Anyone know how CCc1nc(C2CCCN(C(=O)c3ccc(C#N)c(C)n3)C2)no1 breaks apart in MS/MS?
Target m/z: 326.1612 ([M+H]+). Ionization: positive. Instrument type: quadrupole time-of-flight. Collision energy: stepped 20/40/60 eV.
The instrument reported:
(90.0342, 22%)(C6H4N+) (109.0762, 9%)(C6H9N2+) (117.0451, 75%)(C7H5N2+) (135.0559, 5%)(C7H7N2O+) (145.0400, 6%)(C8H5N2O+) (160.0513, 2%)(C8H6N3O+) (241.1090, 5%)(C13H13N4O+) (252.1244, 18%)(C14H14N5+) (270.1351, 100%)(C14H16N5O+) (326.1617, 58%)(C17H20N5O2+)
Ion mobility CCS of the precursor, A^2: 178.3
